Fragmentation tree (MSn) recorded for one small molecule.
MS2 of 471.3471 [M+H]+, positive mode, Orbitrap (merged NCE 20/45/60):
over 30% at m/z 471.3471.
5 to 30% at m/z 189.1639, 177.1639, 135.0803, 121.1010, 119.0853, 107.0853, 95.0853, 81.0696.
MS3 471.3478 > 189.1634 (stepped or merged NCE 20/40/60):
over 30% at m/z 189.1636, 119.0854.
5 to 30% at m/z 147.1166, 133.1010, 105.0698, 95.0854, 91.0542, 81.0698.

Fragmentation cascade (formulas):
C30H47O4+ -(C16H26O4)-> C14H21+
{"formula": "C30H46O4", "smiles": "CC1(C(=O)O)CCC2(C)CCC3(C)C(=CC(=O)C4C5(C)CCC(O)C(C)(C)C5CCC43C)C2C1", "name": "18alpha-Glycyrrhetic acid", "main_family": "Fabaceae"}
